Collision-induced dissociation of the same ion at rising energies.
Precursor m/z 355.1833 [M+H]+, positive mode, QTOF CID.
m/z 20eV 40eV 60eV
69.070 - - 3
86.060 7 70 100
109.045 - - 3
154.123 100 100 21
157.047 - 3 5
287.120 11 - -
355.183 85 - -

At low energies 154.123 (C9H16NO+) dominates the spectrum; 86.060 (C4H8NO+) does so at high energies.
Give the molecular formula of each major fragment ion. 287.120 C13H17F2N2O3+; 154.123 C9H16NO+; 86.060 C4H8NO+
What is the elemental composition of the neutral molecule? C18H24F2N2O3
What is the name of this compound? 4-cyclopentyl-N-{[3-(difluoromethoxy)phenyl]methyl}morpholine-3-carboxamide
Which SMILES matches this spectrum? O=C(NCc1cccc(OC(F)F)c1)C1COCCN1C1CCCC1
